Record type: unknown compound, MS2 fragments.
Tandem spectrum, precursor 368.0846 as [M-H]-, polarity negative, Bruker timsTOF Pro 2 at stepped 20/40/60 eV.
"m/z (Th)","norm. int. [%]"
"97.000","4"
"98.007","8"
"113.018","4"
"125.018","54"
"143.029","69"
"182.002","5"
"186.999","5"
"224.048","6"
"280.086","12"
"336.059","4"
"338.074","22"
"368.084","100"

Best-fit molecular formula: C16H20ClN3O3S. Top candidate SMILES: COc1cc(Cl)c(C)cc1NC(=O)C(C)Sc1ncc(CO)n1C. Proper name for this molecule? N-(4-chloro-2-methoxy-5-methylphenyl)-2-{[5-(hydroxymethyl)-1-methyl-1H-imidazol-2-yl]sulfanyl}propanamide.
